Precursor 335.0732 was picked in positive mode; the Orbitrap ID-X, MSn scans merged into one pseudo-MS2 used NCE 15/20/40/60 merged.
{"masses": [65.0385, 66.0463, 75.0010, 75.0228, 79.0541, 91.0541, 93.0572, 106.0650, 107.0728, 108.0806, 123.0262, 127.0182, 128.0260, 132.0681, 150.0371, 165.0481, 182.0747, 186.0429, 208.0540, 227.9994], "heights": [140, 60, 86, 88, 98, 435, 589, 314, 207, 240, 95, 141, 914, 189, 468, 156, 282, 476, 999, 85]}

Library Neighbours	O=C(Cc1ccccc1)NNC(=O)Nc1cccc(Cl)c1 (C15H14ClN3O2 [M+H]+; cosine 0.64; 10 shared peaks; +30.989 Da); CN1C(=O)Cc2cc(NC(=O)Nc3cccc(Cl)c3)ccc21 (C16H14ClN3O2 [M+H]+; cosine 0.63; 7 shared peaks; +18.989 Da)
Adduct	[M+H]+
Formula	C15H15ClN4OS
Fragments	208.0540 C9H10N3OS+; 186.0429 C7H9ClN3O+; 150.0371 C8H8NS+; 128.0260 C6H7ClN+; 93.0572 C6H7N+
Smiles	Cc1ccc(NC(=S)NNC(=O)Nc2ccc(Cl)cc2)cc1
